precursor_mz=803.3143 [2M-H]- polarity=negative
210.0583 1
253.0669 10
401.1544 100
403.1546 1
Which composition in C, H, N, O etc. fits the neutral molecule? C21H26N2O4S. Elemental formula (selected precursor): C42H51N4O8S2-. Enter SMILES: C1(CNS(=O)(=O)c2cccc(C(=O)NC(CO)Cc3ccccc3C)c2)CC1. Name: 3-[(cyclopropylmethyl)sulfamoyl]-N-[1-hydroxy-3-(2-methylphenyl)propan-2-yl]benzamide. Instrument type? Bruker timsTOF Pro 2. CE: 40 eV. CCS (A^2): 275.9.
